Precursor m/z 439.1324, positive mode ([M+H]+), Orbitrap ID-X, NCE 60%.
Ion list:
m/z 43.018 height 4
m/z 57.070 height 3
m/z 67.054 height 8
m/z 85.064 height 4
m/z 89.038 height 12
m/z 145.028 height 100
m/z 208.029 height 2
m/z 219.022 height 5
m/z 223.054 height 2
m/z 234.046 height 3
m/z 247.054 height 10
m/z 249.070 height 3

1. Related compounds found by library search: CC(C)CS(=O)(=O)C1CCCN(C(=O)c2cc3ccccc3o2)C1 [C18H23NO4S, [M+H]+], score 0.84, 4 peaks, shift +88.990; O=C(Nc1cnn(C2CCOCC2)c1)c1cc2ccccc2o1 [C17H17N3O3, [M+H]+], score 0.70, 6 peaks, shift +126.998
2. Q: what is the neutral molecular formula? C23H22N2O5S
3. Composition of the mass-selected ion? C23H23N2O5S+
4. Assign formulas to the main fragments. 249.070 C12H13N2O2S+, 219.022 C10H7N2O2S+, 145.028 C9H5O2+, 89.038 C7H5+, 85.064 C5H9O+, 67.054 C5H7+, 57.070 C4H9+, 43.018 C2H3O+
5. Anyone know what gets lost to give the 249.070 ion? C11H10O3
6. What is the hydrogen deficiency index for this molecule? 14
7. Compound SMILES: C1COC(CN(C(=O)c2cc3ccccc3o2)c2nc3c(OC)ccc(OC)c3s2)C1
